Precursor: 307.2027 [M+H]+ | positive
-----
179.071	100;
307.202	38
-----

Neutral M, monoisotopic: 306.1943. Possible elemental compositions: C16H31ClO3 (-2.4 ppm), C17H26N2O3 (+3.5 ppm), C17H26F4 (-5.4 ppm), C14H30N2O3S (-7.5 ppm), C10H23FN8O2 (+8.6 ppm); 15 CHNOPSFCl formulas within 10 ppm. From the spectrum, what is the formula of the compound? C17H26N2O3. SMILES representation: COc1cc(CNCC2CCCN(C)C2)cc2c1OCCO2. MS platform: Bruker timsTOF Pro 2. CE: 20 eV.
